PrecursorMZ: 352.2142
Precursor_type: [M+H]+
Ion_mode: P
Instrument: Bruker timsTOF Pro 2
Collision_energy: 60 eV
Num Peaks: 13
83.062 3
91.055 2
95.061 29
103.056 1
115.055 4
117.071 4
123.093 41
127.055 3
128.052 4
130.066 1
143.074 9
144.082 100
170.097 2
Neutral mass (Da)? 351.2059
Molecular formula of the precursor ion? C20H26N5O+
Main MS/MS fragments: 144.082 C10H10N+, 143.074 C10H9N+, 128.052 C9H6N+, 123.093 C7H11N2+, 95.061 C5H7N2+
Assign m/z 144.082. C10H10N+
Precursor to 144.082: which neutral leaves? C10H16N4O
Top-ranked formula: C20H25N5O
rdbe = 11
Functional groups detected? urea, benzene ring, indole, pyrazole
Structure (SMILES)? Cc1cc(CC(C)NC(=O)N2CCCn3c(cc4ccccc43)C2)n[nH]1
